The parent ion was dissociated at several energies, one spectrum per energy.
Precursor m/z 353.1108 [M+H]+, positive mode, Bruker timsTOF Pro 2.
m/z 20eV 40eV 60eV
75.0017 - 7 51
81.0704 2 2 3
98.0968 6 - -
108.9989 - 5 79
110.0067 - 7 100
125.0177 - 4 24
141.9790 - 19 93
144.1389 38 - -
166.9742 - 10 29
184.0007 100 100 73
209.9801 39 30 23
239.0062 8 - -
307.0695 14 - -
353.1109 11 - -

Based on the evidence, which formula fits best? C15H20N4O2S2
Output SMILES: s1ccc(-c2nnc(NC(=O)NCCC3CC(OCC)C3)s2)c1
